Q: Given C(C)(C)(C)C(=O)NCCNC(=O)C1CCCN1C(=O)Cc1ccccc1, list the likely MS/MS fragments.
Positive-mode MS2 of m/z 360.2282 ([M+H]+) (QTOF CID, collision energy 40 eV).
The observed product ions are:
Mz = 70.0657, i = 100; Mz = 91.0546, i = 47; Mz = 128.1077, i = 47; Mz = 145.1343, i = 19; Mz = 188.1078, i = 31; Mz = 215.1187, i = 3; Mz = 216.1021, i = 4; Mz = 242.1873, i = 11
